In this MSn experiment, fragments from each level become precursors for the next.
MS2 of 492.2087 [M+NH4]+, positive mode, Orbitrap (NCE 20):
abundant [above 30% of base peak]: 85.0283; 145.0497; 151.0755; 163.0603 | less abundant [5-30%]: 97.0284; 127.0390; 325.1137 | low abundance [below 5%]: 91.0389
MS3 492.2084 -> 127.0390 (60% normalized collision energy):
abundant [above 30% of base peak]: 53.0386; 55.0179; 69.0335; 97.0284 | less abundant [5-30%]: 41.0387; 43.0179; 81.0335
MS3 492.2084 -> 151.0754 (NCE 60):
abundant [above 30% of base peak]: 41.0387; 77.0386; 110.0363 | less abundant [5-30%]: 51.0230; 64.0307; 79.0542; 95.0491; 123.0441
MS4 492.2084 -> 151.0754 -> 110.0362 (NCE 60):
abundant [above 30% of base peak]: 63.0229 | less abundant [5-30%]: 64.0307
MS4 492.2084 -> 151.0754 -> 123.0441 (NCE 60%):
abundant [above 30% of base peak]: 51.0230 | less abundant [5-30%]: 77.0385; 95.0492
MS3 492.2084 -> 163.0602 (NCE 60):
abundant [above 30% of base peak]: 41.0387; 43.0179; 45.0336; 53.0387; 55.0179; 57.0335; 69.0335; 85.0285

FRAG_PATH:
C21H34NO12+ -(C15H27NO9)-> C6H7O3+
C21H34NO12+ -(C12H23NO10)-> C9H11O2+ -(C3H5)-> C6H6O2+
C21H34NO12+ -(C12H23NO10)-> C9H11O2+ -(C2H4)-> C7H7O2+
C21H34NO12+ -(C15H23NO7)-> C6H11O5+
FORMULA: C21H30O12
CLASS: Carbohydrates and carbohydrate conjugates
NP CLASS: Shikimates and Phenylpropanoids / Phenylpropanoids (C6-C3)
SMILES: C=CCc1ccc(OC2OC(CO)C(O)C(O)C2O)c(OC2OC(CO)C(O)C(O)C2O)c1
NAME: 3,4-Dihydroxyallylbenzene 3,4-di-O-glucoside
